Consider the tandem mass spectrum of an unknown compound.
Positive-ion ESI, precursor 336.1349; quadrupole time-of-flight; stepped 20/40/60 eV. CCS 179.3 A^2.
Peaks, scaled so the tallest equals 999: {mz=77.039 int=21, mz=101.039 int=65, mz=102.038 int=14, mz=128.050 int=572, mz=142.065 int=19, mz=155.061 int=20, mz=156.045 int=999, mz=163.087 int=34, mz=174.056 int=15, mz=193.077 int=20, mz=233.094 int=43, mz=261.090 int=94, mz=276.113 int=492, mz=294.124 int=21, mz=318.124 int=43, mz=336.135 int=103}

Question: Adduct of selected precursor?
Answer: [M+H]+
Question: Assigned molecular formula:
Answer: C19H17N3O3
Question: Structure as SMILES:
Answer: COc1ccc(NC(C)=O)c(NC(=O)c2cccc3cccnc23)c1
